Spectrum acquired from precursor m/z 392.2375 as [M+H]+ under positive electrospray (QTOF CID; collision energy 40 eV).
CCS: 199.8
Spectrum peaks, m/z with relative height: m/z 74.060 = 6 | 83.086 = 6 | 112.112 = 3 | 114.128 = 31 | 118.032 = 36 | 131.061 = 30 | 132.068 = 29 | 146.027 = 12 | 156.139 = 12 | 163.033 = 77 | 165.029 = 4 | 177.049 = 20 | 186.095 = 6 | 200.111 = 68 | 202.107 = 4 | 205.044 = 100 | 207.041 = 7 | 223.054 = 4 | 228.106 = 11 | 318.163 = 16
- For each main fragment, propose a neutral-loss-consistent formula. 205.044 C10H9N2OS+; 200.111 C10H18NOS+; 163.033 C8H7N2S+
- What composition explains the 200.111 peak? C10H18NOS+
- Assigned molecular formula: C21H33N3O2S
- Double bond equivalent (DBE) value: 7
- What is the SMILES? CN(C(=O)CSCC(=O)Nc1ccccc1NC(C)(C)C)C1CCCCC1
